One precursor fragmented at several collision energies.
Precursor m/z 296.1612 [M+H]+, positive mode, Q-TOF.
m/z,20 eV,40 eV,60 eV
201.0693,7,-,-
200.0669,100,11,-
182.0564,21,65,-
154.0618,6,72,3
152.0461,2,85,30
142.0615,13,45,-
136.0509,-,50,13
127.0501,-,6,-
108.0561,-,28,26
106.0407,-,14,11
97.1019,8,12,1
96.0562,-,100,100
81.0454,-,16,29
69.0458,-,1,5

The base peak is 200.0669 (C7H10N3O4+) when the collision energy is low and 96.0562 (C4H6N3+) when it is high.
Question: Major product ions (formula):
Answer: 200.0669 C7H10N3O4+, 182.0564 C7H8N3O3+, 154.0618 C6H8N3O2+, 152.0461 C6H6N3O2+, 142.0615 C5H8N3O2+, 136.0509 C6H6N3O+, 108.0561 C5H6N3+, 106.0407 C5H4N3+
Question: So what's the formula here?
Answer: C14H21N3O4
Question: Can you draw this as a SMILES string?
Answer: CC1CCCC(OCC(=O)Nc2ccn(CC(=O)O)n2)C1
Question: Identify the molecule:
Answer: 2-(3-{2-[(3-methylcyclohexyl)oxy]acetamido}-1H-pyrazol-1-yl)acetic acid
